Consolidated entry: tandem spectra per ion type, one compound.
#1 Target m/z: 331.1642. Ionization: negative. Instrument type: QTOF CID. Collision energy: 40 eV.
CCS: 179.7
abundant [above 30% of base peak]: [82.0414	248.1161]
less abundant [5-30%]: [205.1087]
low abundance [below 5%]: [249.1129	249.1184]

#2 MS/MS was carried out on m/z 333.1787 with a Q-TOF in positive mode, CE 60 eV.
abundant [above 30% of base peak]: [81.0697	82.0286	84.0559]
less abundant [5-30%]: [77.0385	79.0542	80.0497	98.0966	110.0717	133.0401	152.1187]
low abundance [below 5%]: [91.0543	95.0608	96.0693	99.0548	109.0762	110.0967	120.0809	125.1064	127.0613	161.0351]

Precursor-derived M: 332.1715 from 331.1642 as [M-H]-; 332.1714 from 333.1787 as [M+H]+.
- Which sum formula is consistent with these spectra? C14H20N8O2
- Annotated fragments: from the [M-H]- precursor, 248.1161 C11H14N5O2-; 205.1087 C10H13N4O-; 82.0414 C3H4N3-
- Proposed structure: Cn1nncc1C(=O)NC1CCCCC1NC(=O)c1cnnn1C
